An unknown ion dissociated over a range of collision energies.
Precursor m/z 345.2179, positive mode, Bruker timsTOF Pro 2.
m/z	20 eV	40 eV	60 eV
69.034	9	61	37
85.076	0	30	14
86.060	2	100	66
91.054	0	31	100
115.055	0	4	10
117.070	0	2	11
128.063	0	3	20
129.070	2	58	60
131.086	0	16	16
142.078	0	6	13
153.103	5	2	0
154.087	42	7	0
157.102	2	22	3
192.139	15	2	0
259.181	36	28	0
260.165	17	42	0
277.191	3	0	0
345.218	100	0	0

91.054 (C7H7+) becomes the base peak at high energy, while 345.218 (C20H29N2O3+) holds that role at low energy.
{"adduct": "[M+H]+", "fragments": "260.165 C16H22NO2+; 259.181 C16H23N2O+; 192.139 C12H18NO+; 157.102 C12H13+; 154.087 C8H12NO2+; 142.078 C11H10+; 131.086 C10H11+; 129.070 C10H9+", "formula": "C20H28N2O3", "smiles": "O=C(CCCNC(=O)C1CC1)NCC1(c2ccccc2)CCOCC1"}
